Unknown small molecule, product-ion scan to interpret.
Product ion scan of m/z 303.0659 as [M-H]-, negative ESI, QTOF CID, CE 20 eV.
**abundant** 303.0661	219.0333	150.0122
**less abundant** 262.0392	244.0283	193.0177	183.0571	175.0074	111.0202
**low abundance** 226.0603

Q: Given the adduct [M-H]-, what is the neutral mass? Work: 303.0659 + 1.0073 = 304.0732 Da.
formula_candidates=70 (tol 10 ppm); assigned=C14H13ClN4O2; error=+1.6 ppm; rdbe=10
Annotated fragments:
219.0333 C11H8ClN2O-, loss of C3H4N2O
193.0177 C9H6ClN2O-, loss of C5H6N2O
183.0571 C11H7N2O-, loss of C3H5ClN2O
175.0074 C9H4ClN2-, loss of C5H8N2O2
150.0122 C8H5ClN-, loss of C6H7N3O2
Fragment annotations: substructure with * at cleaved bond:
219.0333 *C(C)NC(=O)c1[nH]c2ccccc2c1Cl
193.0177 *NC(=O)c1[nH]c2ccccc2c1Cl
183.0571 *c1c(C(=O)NC(*)C)[nH]c2ccccc12
150.0122 *c1[nH]c2ccccc2c1Cl
The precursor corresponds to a C14H13ClN4O2 species with structure Cc1noc(C(C)NC(=O)c2[nH]c3ccccc3c2Cl)n1.
